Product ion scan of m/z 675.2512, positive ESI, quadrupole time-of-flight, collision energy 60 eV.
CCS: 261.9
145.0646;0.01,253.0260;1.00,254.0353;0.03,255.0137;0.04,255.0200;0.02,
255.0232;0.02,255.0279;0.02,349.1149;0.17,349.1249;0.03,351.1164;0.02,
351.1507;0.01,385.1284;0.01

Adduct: [2M+Na]+
Neutral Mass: 326.1300
Formula: C15H22N2O4S
Groups: ester, sulfonamide, pyridine
Smiles: CN(CC(=O)OC1CCCCCC1)S(=O)(=O)c1cccnc1
